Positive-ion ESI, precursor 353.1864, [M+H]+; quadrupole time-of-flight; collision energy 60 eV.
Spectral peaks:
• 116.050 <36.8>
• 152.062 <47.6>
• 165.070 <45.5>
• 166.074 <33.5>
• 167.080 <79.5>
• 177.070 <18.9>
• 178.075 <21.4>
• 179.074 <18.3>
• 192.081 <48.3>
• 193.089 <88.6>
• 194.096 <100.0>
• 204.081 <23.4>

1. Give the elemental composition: C21H24N2O3
2. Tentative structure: N#Cc1ccccc1COc1cccc(CNCC2(O)CCOCC2)c1
